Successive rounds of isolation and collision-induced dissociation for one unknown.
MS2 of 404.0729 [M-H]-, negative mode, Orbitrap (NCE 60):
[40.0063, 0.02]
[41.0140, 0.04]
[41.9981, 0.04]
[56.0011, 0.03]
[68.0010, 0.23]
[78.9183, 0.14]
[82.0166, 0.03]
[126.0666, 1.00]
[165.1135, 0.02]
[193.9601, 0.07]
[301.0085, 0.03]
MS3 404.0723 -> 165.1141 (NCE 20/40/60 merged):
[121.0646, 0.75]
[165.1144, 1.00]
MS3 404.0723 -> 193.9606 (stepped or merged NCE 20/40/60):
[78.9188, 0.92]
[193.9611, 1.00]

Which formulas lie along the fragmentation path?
C17H19BrN5O2- -(C9H6BrNO2)-> C8H13N4-
C17H19BrN5O2- -(C9H14N4O2)-> C8H5BrN-
Q: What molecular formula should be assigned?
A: C17H20BrN5O2
Q: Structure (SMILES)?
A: CN(C)Cc1nc(C(C)(C)NC(=O)c2cc3ccc(Br)cc3[nH]2)no1
Q: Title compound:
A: 6-bromo-N-(2-{5-[(dimethylamino)methyl]-1,2,4-oxadiazol-3-yl}propan-2-yl)-1H-indole-2-carboxamide
